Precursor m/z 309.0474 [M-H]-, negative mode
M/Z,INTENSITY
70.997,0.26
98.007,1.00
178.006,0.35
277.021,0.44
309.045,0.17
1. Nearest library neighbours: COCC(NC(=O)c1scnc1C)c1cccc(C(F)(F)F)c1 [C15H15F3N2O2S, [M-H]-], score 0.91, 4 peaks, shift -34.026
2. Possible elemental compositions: C8H14ClF3N2O5 (+1.1 ppm), C14H15ClN2O2S (+1.3 ppm), C11H16ClFN2O3S (-2.4 ppm), C8H10F3N6O2P (-2.6 ppm), C11H15FO7S (+7.8 ppm); 82 CHNOPSFCl formulas within 10 ppm
3. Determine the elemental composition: C14H15ClN2O2S
4. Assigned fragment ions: 277.021 C13H10ClN2OS-, 178.006 C9H5ClNO-, 98.007 C4H4NS-
5. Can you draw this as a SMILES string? COCC(NC(=O)c1scnc1C)c1ccc(Cl)cc1
6. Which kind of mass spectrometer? Bruker timsTOF Pro 2
7. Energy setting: 20 eV
8. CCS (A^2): 173.1
